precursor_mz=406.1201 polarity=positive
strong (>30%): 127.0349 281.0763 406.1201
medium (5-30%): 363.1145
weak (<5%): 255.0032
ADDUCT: [M+H]+
FORMULA: C19H17F2N3O5
CLASS: Pyridines and derivatives / Pyridinecarboxylic acids and derivatives
SMILES: O1CC(C)N2C(=O)c3c(O)c(=O)c(C(=O)NCc4ccc(F)cc4F)cn3CC12
NAME: Cabotegravir
INSTRUMENT: Orbitrap ID-X
COLLISION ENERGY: 20% (normalized)
